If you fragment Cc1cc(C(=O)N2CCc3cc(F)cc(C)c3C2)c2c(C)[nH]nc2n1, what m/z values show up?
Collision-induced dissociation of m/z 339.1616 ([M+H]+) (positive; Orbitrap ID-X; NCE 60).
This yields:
strong (>30%): 148.087
medium (5-30%): 120.080 147.079
